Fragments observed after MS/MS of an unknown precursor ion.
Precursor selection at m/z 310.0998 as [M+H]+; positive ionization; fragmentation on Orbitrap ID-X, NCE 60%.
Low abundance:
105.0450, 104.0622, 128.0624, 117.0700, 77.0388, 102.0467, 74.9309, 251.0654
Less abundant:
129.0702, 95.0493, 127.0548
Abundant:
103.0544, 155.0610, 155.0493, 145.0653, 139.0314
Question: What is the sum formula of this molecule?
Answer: C19H16ClNO
Question: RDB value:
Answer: 12
Question: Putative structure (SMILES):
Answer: c1cc(Cl)cc(CCNC(=O)c2cccc3ccccc23)c1
Question: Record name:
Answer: N-[2-(3-chlorophenyl)ethyl]-1-naphthamide
